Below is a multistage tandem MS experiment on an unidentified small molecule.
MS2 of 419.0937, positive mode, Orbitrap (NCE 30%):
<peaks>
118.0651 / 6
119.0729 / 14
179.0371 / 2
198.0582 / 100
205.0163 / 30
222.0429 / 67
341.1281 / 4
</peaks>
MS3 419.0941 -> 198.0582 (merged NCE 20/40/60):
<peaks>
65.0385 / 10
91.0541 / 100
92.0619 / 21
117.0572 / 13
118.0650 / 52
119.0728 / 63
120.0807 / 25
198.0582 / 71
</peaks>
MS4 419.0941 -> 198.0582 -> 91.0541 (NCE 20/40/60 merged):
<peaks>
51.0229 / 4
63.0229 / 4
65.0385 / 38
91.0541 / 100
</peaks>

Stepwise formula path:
C19H20ClN4O3S+ -(C10H8ClN3O)-> C9H12NO2S+
Adduct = [M+H]+
Formula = C19H19ClN4O3S
Smiles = CC(NC(=O)c1cn[nH]c1-c1ccc(Cl)cc1)c1cccc(NS(C)(=O)=O)c1
